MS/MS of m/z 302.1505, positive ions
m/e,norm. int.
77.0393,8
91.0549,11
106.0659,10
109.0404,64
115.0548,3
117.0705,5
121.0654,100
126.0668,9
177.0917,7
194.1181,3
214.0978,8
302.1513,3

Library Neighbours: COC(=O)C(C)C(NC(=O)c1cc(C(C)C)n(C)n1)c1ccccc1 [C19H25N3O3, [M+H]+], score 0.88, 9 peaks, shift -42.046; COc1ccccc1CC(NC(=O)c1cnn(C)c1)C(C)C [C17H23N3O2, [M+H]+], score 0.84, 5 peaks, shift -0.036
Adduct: [M+H]+
Formula: C16H19N3O3
Rdbe: 9
Smiles: COC(=O)C(C)C(NC(=O)c1cn[nH]c1C)c1ccccc1
Instrument: Bruker timsTOF Pro 2
Collision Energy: 20/40/60 eV combined
Ccs: 180.6
